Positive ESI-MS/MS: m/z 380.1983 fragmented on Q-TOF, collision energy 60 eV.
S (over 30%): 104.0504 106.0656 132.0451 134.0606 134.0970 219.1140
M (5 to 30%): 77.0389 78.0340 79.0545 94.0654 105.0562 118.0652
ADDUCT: [M+H]+
NEUTRAL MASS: 379.1896
PRECURSOR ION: C22H26N3O3+
FRAGMENTS: 219.1140 C12H15N2O2+, 134.0970 C9H12N+, 134.0606 C8H8NO+, 132.0451 C8H6NO+, 106.0656 C7H8N+, 104.0504 C7H6N+, 79.0545 C6H7+, 77.0389 C6H5+
DIAGNOSTIC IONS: 77.0389 = phenyl
FORMULA: C22H25N3O3
RDBE: 12
GROUPS: amide, aniline nitrogen, benzene ring, morpholine
SMILES: CC1Cc2ccccc2N1C(=O)CNc1cccc(C(=O)N2CCOCC2)c1
